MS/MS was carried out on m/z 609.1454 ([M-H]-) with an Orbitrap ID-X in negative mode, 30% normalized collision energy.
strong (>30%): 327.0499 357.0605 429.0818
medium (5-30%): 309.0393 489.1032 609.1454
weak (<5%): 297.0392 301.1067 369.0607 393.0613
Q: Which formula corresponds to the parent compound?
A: C27H30O16
Q: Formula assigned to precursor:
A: C27H29O16-
Q: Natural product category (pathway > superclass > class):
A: Shikimates and Phenylpropanoids; Flavonoids; Flavones
Q: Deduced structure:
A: O=c1cc(-c2ccc(O)c(O)c2)oc2c(C3OC(CO)C(O)C(O)C3OC3OC(CO)C(O)C(O)C3O)c(O)cc(O)c12
Q: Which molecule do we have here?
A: 2''-O-beta-L-galactopyranosylorientin
Q: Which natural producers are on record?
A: Trollius ledebouri, Cannabis sativa
